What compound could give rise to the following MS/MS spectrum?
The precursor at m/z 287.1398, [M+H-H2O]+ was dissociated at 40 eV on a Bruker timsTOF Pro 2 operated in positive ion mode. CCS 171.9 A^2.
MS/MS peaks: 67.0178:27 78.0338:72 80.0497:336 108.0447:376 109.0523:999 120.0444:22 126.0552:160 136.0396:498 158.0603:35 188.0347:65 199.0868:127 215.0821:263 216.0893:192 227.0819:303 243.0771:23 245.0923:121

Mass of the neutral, [M+H-H2O]+ basis: 287.1398 + 17.0033 = 304.1431 Da
How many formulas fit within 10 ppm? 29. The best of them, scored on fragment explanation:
C9H20N8O2S +0.3 ppm, 69%
C16H20N2O4 +2.6 ppm, 100%
C11H21ClN6O2 +5.4 ppm, 92%
C10H21N6O3P +6.0 ppm, 93%
C9H17FN8O3 +7.6 ppm, 94%
C16H20N2O4 explains the most fragment signal, so it is taken as the formula (+2.6 ppm, 8 rings plus double bonds).
Peak-by-peak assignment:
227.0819 C13H11N2O2+, loss of C3H8O
136.0396 C7H6NO2+, loss of C9H13NO
109.0523 C6H7NO+, loss of C10H12NO2
108.0447 C6H6NO+, loss of C10H13NO2
80.0497 C5H6N+, loss of C11H13NO3
Everything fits C=CC(C)(CCOC)C(=O)Nc1ccc2c(c1)OCC(=O)N2, a C16H20N2O4 molecule.
